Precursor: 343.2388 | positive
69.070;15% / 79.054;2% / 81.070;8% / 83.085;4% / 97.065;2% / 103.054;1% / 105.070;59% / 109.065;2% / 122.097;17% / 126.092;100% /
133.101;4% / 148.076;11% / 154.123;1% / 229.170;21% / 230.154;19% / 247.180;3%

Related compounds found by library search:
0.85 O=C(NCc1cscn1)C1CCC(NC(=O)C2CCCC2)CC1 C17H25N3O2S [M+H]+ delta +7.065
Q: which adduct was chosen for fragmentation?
[M+H]+
Exact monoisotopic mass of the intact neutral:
342.2307
Deduce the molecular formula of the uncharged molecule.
C21H30N2O2
Write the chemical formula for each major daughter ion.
230.154 C15H20NO+, 229.170 C15H21N2+, 126.092 C7H12NO+, 122.097 C8H12N+, 105.070 C8H9+
Seeing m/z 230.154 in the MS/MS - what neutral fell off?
C6H11NO
Which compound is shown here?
4-cyclopentaneamido-N-(2-phenylethyl)cyclohexane-1-carboxamide
Candidate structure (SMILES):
O=C(NCCc1ccccc1)C1CCC(NC(=O)C2CCCC2)CC1
Which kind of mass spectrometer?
Bruker timsTOF Pro 2
Collision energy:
40 eV
CCS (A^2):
189.1
